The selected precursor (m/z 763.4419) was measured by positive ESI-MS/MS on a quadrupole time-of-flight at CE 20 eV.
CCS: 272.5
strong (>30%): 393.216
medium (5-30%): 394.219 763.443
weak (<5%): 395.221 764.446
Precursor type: [2M+Na]+
Neutral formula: C22H30N2O3
What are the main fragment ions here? 393.216 C22H30N2NaO3+
Rings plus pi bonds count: 9
